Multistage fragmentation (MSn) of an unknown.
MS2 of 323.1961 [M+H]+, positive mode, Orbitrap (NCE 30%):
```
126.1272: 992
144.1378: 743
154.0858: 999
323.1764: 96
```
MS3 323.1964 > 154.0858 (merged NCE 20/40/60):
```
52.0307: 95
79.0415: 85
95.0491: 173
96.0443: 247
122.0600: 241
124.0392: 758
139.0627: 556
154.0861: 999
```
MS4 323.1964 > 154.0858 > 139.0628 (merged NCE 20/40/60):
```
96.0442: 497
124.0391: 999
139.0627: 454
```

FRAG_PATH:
C17H27N2O4+ -(C9H15NO2)-> C8H12NO2+ -(CH3)-> C7H9NO2+
FORMULA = C17H26N2O4
SMILES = COc1ccc(NC(=O)NCC(O)C2CCCCC2)c(OC)c1
